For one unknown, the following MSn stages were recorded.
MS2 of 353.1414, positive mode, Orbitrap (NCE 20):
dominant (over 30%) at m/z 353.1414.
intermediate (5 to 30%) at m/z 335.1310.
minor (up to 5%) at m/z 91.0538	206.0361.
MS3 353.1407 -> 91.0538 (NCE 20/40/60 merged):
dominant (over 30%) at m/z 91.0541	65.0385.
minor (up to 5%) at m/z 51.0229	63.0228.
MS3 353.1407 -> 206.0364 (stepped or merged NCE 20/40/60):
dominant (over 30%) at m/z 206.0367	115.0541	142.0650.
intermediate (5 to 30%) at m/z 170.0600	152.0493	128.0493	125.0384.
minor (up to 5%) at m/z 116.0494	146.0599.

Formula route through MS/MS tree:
C21H22ClN2O+ -(C14H15ClN2O)-> C7H7+
C21H22ClN2O+ -(C10H13N)-> C11H9ClNO+
Precursor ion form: [M+H]+
Which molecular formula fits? C21H21ClN2O
Which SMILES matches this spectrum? OC1(c2cc3ccccc3nc2Cl)CCN(Cc2ccccc2)CC1
